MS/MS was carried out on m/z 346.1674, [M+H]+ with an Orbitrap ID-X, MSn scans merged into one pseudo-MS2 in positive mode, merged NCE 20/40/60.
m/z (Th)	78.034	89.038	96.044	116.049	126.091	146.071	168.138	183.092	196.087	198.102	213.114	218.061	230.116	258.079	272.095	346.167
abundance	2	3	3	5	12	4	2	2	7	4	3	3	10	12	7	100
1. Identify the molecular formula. C19H24ClN3O
2. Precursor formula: C19H25ClN3O+
3. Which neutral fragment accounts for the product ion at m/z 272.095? C4H10O
4. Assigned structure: CCCCc1c(C)nc(-c2ccc(Cl)cc2)nc1N1CCOCC1
